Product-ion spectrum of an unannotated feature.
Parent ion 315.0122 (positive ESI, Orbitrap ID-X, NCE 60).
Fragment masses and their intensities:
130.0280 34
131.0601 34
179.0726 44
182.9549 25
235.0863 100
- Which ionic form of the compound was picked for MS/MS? [M+H]+
- Chemical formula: C15H11BrN2O
- Give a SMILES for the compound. Cn1nc(-c2ccc(Br)cc2)c2ccccc2c1=O
